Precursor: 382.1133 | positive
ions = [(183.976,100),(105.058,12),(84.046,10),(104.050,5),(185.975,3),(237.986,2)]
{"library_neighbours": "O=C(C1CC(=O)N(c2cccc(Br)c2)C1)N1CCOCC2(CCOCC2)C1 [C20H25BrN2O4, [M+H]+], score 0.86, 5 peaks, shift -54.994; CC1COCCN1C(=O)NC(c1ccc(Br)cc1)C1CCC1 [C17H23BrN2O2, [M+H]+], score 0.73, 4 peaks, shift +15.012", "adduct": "[M+H]+", "formula": "C17H24BrN3O2", "precursor_ion": "C17H25BrN3O2+", "smiles": "CC(C)N1CC(C(=O)Nc2ccc(CN(C)C)c(Br)c2)CC1=O", "instrument": "Bruker timsTOF Pro 2", "collision_energy": "60 eV", "ccs": "180.9"}
